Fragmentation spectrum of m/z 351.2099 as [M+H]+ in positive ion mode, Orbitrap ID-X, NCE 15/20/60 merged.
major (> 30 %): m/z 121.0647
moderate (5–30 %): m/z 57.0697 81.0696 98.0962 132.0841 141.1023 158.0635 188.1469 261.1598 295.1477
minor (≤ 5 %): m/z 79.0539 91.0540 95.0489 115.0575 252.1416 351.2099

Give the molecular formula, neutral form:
C19H30N2O2S
What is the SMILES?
COc1ccc(CNC(=O)N2CCCCC2CSC(C)(C)C)cc1
